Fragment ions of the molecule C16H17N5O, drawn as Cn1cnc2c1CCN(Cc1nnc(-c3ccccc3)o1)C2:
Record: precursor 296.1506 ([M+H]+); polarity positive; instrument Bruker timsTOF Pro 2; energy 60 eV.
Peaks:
peak 77.040 0.068 C6H5+
peak 94.053 0.125 C5H6N2+
peak 94.066 0.031 C6H8N+
peak 103.055 0.029
peak 105.034 0.151
peak 109.077 1.000 C6H9N2+
peak 121.077 0.085 C7H9N2+
peak 123.093 0.046 C7H11N2+
peak 150.104 0.076 C8H12N3+
CCS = 166.9
